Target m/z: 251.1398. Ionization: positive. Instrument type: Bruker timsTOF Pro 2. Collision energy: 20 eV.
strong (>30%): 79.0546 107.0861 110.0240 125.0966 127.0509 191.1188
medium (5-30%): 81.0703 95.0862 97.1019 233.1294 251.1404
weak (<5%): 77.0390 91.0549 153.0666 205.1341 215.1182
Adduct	[M+H]+
Formula	C13H18N2O3
Fragments	191.1188 C11H15N2O+, 127.0509 C5H7N2O2+, 125.0966 C8H13O+, 107.0861 C8H11+, 79.0546 C6H7+
Name	5-methyl-N-{1-oxaspiro[4.4]nonan-4-yl}-1,2-oxazole-3-carboxamide
Smiles	Cc1cc(C(=O)NC2CCOC23CCCC3)no1
